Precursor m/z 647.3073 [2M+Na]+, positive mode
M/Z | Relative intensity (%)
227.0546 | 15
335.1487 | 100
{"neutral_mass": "312.1586", "formula": "C17H20N4O2", "fragments": "335.1487 C17H20N4NaO2+; 227.0546 C9H8N4NaO2+", "groups": "ester; pyridine", "smiles": "O=C(OCC1CC2CCC1C2)c1cn(Cc2cccnc2)nn1", "instrument": "Bruker timsTOF Pro 2", "collision_energy": "40 eV", "ccs": "260.6"}
